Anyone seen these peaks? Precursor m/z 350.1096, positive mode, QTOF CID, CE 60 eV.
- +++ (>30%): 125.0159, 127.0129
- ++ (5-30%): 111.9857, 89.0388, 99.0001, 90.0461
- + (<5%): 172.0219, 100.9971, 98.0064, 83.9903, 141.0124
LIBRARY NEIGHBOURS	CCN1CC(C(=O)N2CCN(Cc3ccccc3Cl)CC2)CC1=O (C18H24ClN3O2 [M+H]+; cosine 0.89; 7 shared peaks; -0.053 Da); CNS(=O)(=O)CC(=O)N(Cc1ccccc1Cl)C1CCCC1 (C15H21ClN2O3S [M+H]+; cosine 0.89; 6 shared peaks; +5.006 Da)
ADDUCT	[M+H]+
FORMULA	C17H20ClN3OS
FRAGMENTS	125.0159 C7H6Cl+, 111.9857 C4H2NOS+, 98.0064 C4H4NS+, 90.0461 C7H6+, 89.0388 C7H5+
DIAGNOSTIC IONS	125.0159 = chlorobenzyl
SMILES	NCc1nc(C(=O)N(Cc2ccccc2Cl)C2CCCC2)cs1
